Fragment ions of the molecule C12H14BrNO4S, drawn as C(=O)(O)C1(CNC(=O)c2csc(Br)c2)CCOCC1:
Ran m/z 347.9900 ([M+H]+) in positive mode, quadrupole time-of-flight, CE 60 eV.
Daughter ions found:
mass, RelativeIntensity [%], ion
77.0386, 3.7, C6H5+
79.0538, 2.6, C6H7+
81.9876, 55.3, C4H2S+
96.0807, 2.3, C6H10N+
97.0657, 7.8, C6H9O+
160.9059, 24.8, C4H2BrS+
188.9017, 100.0, C5H2BrOS+
192.8918, 3.4, 
